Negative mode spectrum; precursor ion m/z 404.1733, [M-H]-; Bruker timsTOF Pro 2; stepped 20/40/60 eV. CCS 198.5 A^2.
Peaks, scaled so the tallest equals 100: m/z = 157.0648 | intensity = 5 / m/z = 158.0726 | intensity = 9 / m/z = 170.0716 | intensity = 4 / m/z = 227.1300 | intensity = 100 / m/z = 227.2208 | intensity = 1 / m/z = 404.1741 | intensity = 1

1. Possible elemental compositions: C19H32FNO3S2 (-0.5 ppm), C22H23N5O3 (+1.2 ppm), C14H24F5N5O3 (+1.6 ppm), C22H23F4N3 (-5.5 ppm); 106 CHNOPSFCl formulas within 10 ppm
2. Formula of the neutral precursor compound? C22H23N5O3
3. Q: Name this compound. N-[(1,3-dioxaindan-5-yl)methyl]-3-(5-phenyl-1H-1,2,4-triazol-3-yl)piperidine-1-carboxamide
4. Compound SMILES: c12ccc(CNC(=O)N3CCCC(c4n[nH]c(-c5ccccc5)n4)C3)cc1OCO2
